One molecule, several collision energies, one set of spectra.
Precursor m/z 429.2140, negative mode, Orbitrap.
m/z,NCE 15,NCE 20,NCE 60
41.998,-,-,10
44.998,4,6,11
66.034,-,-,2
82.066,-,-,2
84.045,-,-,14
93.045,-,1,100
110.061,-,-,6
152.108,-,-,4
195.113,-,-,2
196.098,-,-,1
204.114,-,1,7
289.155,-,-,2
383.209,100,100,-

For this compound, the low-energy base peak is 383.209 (C21H27N4O3-) and the high-energy base peak is 93.045 (C5H5N2-).
Adduct: [M+HCOO]-. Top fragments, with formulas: 383.209 C21H27N4O3-; 93.045 C5H5N2-; 84.045 C4H6NO-. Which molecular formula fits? C21H28N4O3. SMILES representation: O=C(Nc1ccccn1)C1CCN(C(=O)C2CCN(C(=O)C3CC3)CC2)CC1.
